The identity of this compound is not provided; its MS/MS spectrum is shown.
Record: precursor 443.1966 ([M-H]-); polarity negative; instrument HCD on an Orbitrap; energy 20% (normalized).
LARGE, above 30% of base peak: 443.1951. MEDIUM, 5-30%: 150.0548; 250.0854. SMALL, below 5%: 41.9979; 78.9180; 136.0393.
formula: C27H28N2O4
smiles: CCOc1ccc(C(CNC(=O)c2ccccc2OC)c2c[nH]c3ccccc23)cc1OC
